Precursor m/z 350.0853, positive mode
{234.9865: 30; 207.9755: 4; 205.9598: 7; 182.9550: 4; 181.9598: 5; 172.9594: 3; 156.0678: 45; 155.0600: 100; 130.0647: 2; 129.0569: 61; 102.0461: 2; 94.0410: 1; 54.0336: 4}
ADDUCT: [M+H]+
FORMULA: C16H20BrN3O
SMILES: n1(-c2ccc(Br)cc2)cc(CN2CC(O)C(CC)C2)cn1
INSTRUMENT: Orbitrap ID-X
COLLISION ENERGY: NCE 60%
